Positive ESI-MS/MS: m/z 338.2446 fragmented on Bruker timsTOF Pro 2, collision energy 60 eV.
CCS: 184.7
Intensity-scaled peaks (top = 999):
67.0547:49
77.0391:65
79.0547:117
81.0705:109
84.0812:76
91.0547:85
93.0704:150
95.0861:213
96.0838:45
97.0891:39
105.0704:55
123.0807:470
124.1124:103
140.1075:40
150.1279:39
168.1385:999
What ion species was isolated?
[M+H]+
From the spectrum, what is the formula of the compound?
C18H31N3O3
Substructure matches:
amide, tertiary amine, piperidine
Which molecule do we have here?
N-[1-(2-{9-oxa-2-azaspiro[5.5]undecan-2-yl}acetyl)piperidin-3-yl]acetamide
Molecular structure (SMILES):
CC(=O)NC1CCCN(C(=O)CN2CCCC3(CCOCC3)C2)C1
